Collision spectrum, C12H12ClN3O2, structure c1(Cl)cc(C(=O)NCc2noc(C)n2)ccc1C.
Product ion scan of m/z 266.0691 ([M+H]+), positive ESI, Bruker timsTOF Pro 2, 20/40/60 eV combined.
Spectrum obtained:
- large [30-100%]: 125.0162,153.0113
- medium [5-30%]: 89.0396,99.0007
